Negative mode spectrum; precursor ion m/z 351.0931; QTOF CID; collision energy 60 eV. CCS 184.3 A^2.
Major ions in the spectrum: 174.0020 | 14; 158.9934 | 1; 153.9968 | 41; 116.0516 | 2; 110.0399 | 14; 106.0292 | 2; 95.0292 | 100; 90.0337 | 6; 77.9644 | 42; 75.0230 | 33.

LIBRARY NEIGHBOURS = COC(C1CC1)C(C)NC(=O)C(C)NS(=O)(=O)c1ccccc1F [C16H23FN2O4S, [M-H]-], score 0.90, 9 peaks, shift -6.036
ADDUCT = [M-H]-
FORMULA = C15H17FN4O3S
SMILES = Cn1nccc1C1NC(=O)CCC1NS(=O)(=O)c1ccccc1F
NAME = 2-fluoro-N-[(2R,3R)-2-(1-methyl-1H-pyrazol-5-yl)-6-oxopiperidin-3-yl]benzene-1-sulfonamide
